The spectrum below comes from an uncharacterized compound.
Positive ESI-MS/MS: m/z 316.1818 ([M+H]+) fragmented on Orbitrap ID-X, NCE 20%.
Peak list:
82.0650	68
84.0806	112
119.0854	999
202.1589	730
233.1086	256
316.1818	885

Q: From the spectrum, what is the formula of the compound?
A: C18H22FN3O
Q: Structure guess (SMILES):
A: Cc1ccc(C)c(CN2CCC(Oc3ncc(F)cn3)CC2)c1
